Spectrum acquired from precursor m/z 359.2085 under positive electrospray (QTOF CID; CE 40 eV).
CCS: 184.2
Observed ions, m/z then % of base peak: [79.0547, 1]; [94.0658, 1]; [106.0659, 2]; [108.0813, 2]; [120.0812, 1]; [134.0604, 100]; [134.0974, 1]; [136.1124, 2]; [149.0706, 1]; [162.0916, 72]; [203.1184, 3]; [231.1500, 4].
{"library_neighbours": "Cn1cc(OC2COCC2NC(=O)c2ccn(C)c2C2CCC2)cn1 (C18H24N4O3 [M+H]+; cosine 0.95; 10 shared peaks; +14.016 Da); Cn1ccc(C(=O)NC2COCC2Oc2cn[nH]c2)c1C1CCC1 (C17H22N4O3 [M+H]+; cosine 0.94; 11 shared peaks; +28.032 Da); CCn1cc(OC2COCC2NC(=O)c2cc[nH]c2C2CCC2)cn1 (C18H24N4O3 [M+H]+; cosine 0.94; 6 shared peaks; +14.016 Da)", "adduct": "[M+H]+", "neutral_mass": "358.2005", "formula": "C19H26N4O3", "smiles": "CCn1cc(OC2COCC2NC(=O)c2ccn(C)c2C2CCC2)cn1"}
